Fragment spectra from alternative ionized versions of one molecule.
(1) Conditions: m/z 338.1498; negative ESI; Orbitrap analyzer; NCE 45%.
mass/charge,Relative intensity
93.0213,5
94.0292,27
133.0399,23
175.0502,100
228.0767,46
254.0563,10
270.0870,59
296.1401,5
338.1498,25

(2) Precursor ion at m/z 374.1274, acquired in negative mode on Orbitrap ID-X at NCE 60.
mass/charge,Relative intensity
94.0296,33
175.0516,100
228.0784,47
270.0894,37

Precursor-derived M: 339.1571 from 338.1498 as [M-H]-; 339.1580 from 374.1274 as [M+Cl]-.
Question: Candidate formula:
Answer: C19H21N3O3
Question: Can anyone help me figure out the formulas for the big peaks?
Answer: from the [M-H]- precursor, 270.0870 C14H12N3O3-; 228.0767 C12H10N3O2-; 175.0502 C9H7N2O2-; 133.0399 C7H5N2O-; 94.0292 C5H4NO-
Question: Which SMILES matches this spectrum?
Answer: C1CCCC1Oc1cc(C(=O)Nc2cccc(NC(C)=O)c2)ccn1
